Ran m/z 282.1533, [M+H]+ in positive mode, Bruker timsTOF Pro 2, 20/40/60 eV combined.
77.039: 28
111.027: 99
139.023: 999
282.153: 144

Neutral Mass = 281.1449
Formula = C15H23NO2S
Fragments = 139.023 C7H7OS+, 111.027 C6H7S+
Name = 2,5-dimethyl-N-[3-(oxan-2-yl)propyl]thiophene-3-carboxamide
Smiles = Cc1cc(C(=O)NCCCC2CCCCO2)c(C)s1
